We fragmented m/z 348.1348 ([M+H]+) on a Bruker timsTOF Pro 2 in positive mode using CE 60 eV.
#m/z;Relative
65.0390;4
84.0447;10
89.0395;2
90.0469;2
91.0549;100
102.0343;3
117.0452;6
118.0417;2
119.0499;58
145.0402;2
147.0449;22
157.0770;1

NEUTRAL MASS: 347.1270
CANDIDATE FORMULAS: C20H17N3O3 (+1.5 ppm), C12H18F5N3O3 (+2.0 ppm), C13H22FN5OS2 (+7.3 ppm), C10H18ClF4N7 (+7.7 ppm), C18H16F3N3O (+8.6 ppm); 75 CHNOPSFCl formulas within 10 ppm
FORMULA: C20H17N3O3
FRAGMENTS: 147.0449 C9H7O2+; 119.0499 C8H7O+; 91.0549 C7H7+
DIAGNOSTIC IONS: 91.0549 = benzyl/tropylium
RDBE: 14
SMILES: Cc1cc(=O)[nH]c(-c2cccc(NC(=O)c3ccc4c(c3)COC4)c2)n1
